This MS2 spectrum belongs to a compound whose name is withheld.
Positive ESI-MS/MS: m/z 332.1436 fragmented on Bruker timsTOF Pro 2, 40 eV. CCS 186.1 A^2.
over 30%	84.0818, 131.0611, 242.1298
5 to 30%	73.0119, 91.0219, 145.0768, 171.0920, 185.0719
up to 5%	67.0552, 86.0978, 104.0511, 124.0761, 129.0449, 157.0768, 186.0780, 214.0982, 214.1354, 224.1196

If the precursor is [M+H]+, then M = 332.1436 - 1.0073 = 331.1363 Da.
10 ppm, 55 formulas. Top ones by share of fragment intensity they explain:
C15H26NO3PS -2.3 ppm, 98%
C17H21N3O2S +2.6 ppm, 100%
C10H18FN9OS +7.3 ppm, 100%
Equal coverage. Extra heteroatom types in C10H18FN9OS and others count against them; C17H21N3O2S stands (+2.6 ppm, RDBE 9).
Consistent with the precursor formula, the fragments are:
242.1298 C14H16N3O+, loss of C3H6OS
185.0719 C11H9N2O+, loss of C6H13NOS
171.0920 C11H11N2+, loss of C6H11NO2S
131.0611 C8H7N2+, loss of C9H15NO2S
91.0219 C3H7OS+, loss of C14H15N3O
84.0818 C5H10N+, loss of C12H12N2O2S
73.0119 C3H5S+, loss of C14H17N3O2
Rough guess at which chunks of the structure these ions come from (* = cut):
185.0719 *C1CCN(c2ccc(C#N)cc2)C1=O
131.0611 *CN(*)c1ccc(C#N)cc1
Identification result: 4-[3-(2,6-dimethyl-1-oxo-1lambda4-thiomorpholin-4-yl)-2-oxopyrrolidin-1-yl]benzonitrile (C17H21N3O2S) with SMILES CC1CN(C2CCN(c3ccc(C#N)cc3)C2=O)CC(C)S1=O.
